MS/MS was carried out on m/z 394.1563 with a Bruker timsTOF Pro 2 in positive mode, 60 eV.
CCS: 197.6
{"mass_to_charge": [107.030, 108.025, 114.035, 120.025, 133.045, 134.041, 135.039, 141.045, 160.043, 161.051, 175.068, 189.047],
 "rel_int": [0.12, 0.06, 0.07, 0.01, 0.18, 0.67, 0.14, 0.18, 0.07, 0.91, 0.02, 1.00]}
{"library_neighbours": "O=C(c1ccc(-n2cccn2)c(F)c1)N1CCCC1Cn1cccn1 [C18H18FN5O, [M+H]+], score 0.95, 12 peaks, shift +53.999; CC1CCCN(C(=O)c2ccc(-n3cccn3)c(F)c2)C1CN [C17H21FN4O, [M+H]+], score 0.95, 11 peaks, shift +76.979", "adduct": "[M+H]+", "formula": "C22H20FN3O3", "groups": "carboxylic acid; amide; benzene ring; piperidine; pyrazole; aryl fluoride", "smiles": "O=C(c1ccc(-n2cccn2)c(F)c1)N1CCC(C(=O)O)(c2ccccc2)CC1"}
